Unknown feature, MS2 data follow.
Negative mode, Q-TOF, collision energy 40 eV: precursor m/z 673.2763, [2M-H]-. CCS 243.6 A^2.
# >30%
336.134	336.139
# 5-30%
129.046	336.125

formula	C17H18F3N3O
smiles	O=C(NCC1CCCC(C(F)(F)F)C1)c1cnnc2ccccc12
